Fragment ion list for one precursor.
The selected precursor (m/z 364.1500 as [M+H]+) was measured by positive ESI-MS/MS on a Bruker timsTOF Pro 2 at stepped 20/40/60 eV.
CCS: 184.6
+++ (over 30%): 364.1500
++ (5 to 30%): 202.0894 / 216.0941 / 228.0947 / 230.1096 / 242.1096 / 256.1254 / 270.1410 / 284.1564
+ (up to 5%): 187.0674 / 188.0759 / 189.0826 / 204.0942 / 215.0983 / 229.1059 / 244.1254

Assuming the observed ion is [M+H]+, M is 364.1500 - 1.0073 = 363.1427 Da.
Elemental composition C18H22FN3O2S (+2.9 ppm, RDBE 9), picked from 82 formulas within 10 ppm.
Consistent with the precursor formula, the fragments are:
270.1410 C16H17FN3+, loss of C2H6O2S
256.1254 C15H15FN3+, loss of C3H8O2S
242.1096 C14H13FN3+, loss of C4H10O2S
230.1096 C13H13FN3+, loss of C5H10O2S
216.0941 C12H11FN3+, loss of C6H12O2S
Candidate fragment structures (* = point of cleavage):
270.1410 *C1CCCN(c2ncc(C)c(-c3ccccc3F)n2)C1
This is 4-(2-fluorophenyl)-2-[3-(methanesulfonylmethyl)piperidin-1-yl]-5-methylpyrimidine (C18H22FN3O2S): Cc1cnc(N2CCCC(CS(C)(=O)=O)C2)nc1-c1ccccc1F
